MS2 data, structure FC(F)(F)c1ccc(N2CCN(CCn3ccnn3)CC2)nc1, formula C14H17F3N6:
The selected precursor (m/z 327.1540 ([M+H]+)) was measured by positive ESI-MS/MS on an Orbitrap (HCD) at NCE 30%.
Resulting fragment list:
strong (>30%): 69.0331 194.0633 215.0789 [C10H10F3N2+] 258.1211 [C12H15F3N3+]
medium (5-30%): 134.0960 189.0632 [C8H8F3N2+] 307.1476 [C14H17F2N6+]
weak (<5%): 177.0372 229.0820 [C10H10F3N3+]
